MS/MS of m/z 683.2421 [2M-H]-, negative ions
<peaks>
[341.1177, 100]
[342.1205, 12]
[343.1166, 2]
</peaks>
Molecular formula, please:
C15H22N2O5S
MS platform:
Bruker timsTOF Pro 2
CE:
20 eV
Collision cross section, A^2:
245.4
